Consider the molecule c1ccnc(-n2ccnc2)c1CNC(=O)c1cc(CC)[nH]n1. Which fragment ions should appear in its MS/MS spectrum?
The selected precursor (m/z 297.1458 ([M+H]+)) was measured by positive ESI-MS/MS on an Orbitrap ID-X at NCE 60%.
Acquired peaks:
# DOMINANT [>30%]
158.0708,131.0600,141.0655,123.0549
# INTERMEDIATE [5-30%]
108.0440,80.0491,104.0491,117.0444,157.0630,175.0976,118.0522,135.0550,122.0596
# MINOR [<5%]
119.0600,156.0552,96.0440,146.0708,201.0767,69.0444,90.0335
